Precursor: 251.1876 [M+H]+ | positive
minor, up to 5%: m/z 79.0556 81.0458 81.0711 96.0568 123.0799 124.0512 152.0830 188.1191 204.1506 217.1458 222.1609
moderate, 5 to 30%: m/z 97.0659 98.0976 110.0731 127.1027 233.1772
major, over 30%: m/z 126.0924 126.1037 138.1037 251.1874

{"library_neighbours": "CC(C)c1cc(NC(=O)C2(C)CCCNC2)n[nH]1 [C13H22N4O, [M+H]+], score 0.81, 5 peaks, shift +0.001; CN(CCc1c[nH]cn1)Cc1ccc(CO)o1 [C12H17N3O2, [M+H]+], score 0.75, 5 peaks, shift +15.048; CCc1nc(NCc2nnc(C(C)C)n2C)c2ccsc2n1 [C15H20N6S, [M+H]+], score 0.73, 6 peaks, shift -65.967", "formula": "C13H22N4O", "groups": "amide; secondary amine; pyrrolidine; pyrazole", "smiles": "C1(C)(C)CNCC1C(=O)Nc1cc(CC)n(C)n1", "instrument": "Bruker timsTOF Pro 2", "collision_energy": "20/40/60 eV combined", "ccs": "163.1"}
